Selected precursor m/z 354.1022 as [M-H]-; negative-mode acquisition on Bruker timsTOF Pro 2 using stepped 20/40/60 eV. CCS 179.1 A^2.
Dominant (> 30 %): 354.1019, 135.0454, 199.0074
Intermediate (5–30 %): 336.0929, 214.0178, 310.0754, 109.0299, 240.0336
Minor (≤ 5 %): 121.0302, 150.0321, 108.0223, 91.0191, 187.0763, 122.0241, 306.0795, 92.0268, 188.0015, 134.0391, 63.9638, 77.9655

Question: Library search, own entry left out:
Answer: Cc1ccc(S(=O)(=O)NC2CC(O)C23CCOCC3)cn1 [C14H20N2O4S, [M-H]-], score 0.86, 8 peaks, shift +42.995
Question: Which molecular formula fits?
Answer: C16H21NO6S
Question: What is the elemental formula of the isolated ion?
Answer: C16H20NO6S-
Question: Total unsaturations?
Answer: 7
Question: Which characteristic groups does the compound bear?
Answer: alcohol, sulfonamide, benzene ring
Question: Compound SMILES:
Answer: O=S(=O)(NC1CC(O)C12CCOCC2)c1cccc2c1OCCO2
Question: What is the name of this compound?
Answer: N-[(1R,3R)-3-hydroxy-7-oxaspiro[3.5]nonan-1-yl]-2,3-dihydro-1,4-benzodioxine-5-sulfonamide
